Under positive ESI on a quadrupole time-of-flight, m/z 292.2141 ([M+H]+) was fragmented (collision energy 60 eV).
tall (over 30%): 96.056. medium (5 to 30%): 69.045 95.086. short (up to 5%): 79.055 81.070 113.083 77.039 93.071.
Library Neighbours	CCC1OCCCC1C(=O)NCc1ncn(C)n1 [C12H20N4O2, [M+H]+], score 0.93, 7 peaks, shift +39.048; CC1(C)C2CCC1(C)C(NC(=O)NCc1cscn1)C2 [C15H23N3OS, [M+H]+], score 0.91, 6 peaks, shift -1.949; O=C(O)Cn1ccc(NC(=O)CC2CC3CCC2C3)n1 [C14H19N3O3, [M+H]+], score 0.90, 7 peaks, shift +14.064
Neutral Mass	291.2059
Formula	C15H25N5O
Smiles	Cn1cnc(CNC(=O)NCC2CC2C2CCCCC2)n1
Name	rac-3-{[(1R,2S)-2-cyclohexylcyclopropyl]methyl}-1-[(1-methyl-1H-1,2,4-triazol-3-yl)methyl]urea
